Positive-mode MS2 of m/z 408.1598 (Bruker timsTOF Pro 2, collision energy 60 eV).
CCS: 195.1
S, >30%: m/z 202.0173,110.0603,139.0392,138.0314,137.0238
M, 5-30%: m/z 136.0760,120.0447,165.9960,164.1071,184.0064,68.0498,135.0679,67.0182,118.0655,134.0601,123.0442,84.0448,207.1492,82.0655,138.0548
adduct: [M+H]+
neutral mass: 407.1515
formula: C19H25N3O5S
smiles: CCOc1ccccc1N1CCN(C(=O)c2c(C)oc(C)c2S(N)(=O)=O)CC1
